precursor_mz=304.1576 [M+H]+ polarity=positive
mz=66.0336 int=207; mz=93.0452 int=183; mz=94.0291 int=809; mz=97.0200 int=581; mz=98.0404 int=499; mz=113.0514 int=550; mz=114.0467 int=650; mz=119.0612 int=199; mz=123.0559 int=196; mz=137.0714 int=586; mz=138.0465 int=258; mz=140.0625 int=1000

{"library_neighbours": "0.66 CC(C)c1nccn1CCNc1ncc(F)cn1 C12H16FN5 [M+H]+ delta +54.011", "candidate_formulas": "C15H18FN5O (+2.6 ppm), C14H23ClFN3O (-3.4 ppm), C9H20F3N5O3 (-5.0 ppm), C11H24ClF2N3O2 (-7.2 ppm), C12H22FN5OS (-8.5 ppm); 21 CHNOPSFCl formulas within 10 ppm", "formula": "C15H18FN5O", "precursor_ion": "C15H19FN5O+", "groups": "pyridine; piperazine; pyrimidine; aryl fluoride", "smiles": "CCOc1cccc(N2CCN(c3ncc(F)cn3)CC2)n1", "name": "2-[4-(6-ethoxypyridin-2-yl)piperazin-1-yl]-5-fluoropyrimidine", "instrument": "Bruker timsTOF Pro 2", "collision_energy": "60 eV", "ccs": "172.2"}
